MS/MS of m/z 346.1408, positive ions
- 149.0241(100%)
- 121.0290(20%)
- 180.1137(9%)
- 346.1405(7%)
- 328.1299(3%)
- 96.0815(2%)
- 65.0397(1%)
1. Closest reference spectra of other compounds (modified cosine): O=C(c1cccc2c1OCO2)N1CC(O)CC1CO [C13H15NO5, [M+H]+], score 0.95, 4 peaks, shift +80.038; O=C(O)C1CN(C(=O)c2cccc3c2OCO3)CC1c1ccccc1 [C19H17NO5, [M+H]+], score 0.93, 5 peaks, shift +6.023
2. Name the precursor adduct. [M+H]+
3. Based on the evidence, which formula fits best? C17H19N3O5
4. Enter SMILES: Cc1noc(CC2(O)CCCN(C(=O)c3ccc4c(c3)OCO4)C2)n1
5. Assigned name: 1-(1,3-dioxaindane-5-carbonyl)-3-[(3-methyl-1,2,4-oxadiazol-5-yl)methyl]piperidin-3-ol
6. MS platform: Bruker timsTOF Pro 2
7. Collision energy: 20/40/60 eV combined
8. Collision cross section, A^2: 179.9
